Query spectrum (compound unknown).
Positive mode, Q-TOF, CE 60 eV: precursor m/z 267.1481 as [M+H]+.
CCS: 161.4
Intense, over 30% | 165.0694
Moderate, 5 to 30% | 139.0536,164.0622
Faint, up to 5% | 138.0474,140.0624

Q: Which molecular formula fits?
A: C17H18N2O
Q: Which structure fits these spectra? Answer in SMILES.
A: CCNC(=O)CNC1c2ccccc2-c2ccccc21
